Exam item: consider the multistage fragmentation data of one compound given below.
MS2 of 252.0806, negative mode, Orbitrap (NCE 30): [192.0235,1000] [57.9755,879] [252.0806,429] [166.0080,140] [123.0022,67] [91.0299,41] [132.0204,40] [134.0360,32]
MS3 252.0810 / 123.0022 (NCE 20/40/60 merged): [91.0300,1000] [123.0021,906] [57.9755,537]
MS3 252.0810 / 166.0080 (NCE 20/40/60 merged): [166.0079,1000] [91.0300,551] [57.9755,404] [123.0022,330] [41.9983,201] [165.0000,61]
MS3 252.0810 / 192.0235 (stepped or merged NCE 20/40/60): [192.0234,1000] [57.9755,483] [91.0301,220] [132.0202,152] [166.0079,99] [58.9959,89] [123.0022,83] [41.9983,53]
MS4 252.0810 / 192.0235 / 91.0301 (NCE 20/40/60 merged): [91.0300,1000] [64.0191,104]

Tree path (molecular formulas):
C11H14N3O2S-, minus C5H10O gives C6H4N3OS-
C11H14N3O2S-, minus C3H8O gives C8H6N3OS-
1. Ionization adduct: [M-H]-
2. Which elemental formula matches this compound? C11H15N3O2S
3. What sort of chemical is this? Organoheterocyclic compounds > Pyrrolopyrimidines
4. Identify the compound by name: Verdiperstat
5. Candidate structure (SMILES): CC(C)OCCn1c(=S)[nH]c(=O)c2[nH]ccc21
